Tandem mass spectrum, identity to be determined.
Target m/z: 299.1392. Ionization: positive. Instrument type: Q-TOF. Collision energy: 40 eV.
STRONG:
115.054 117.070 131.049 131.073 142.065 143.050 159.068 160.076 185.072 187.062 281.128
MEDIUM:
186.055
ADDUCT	[M+H]+
NEUTRAL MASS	298.1317
PRECURSOR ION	C17H19N2O3+
FRAGMENTS	281.128 C17H17N2O2+, 142.065 C10H8N+, 131.049 C9H7O+, 117.070 C9H9+, 115.054 C9H7+
FORMULA	C17H18N2O3
GROUPS	carboxylic acid, amide, nitrile, benzene ring
SMILES	N#CC1(C(=O)N2CCc3ccc(C(=O)O)cc3C2)CCCC1
